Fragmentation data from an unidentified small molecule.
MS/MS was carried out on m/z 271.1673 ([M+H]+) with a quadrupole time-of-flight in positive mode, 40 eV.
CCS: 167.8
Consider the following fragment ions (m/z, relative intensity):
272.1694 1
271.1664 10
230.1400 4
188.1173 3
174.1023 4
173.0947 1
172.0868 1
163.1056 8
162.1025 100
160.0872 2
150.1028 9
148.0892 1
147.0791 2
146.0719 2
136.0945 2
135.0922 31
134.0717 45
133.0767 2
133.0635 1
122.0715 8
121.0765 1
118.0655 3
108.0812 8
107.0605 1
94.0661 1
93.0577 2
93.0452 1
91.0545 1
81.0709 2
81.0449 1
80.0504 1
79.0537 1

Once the [M+H]+ adduct is accounted for, M = 271.1673 - 1.0073 = 270.1600 Da.
Entry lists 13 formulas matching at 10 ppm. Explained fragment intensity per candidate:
C11H19FN6O -1.5 ppm, 91%
C14H18N6 +2.7 ppm, 95%
C11H22N6S -9.8 ppm, 89%
The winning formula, C14H18N6, shows a +2.7 ppm deviation and RDBE 9.
Going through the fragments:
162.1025 C9H12N3+, loss of C5H7N3
150.1028 C8H12N3+, loss of C6H7N3
135.0922 C8H11N2+, loss of C6H8N4
134.0717 C7H8N3+, loss of C7H11N3
122.0715 C6H8N3+, loss of C8H11N3
The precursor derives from 4-[3-(5-methyl-1H-1,2,4-triazol-3-yl)azetidin-1-yl]-5,6,7,8-tetrahydroquinazoline (C14H18N6), SMILES Cc1nc(C2CN(c3ncnc4c3CCCC4)C2)n[nH]1.
